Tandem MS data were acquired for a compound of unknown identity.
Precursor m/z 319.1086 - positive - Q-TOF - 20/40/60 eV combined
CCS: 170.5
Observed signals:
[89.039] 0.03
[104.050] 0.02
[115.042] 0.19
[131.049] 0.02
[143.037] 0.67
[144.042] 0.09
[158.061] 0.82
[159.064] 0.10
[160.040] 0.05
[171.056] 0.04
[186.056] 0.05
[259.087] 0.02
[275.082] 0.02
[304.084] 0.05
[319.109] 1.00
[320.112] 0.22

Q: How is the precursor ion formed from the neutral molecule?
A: [M+H-H2O]+
Q: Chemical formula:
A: C19H16N2O4
Q: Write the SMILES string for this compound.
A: O=C(Cn1ccc(=O)c2ccccc21)NCc1ccc2c(c1)OCO2
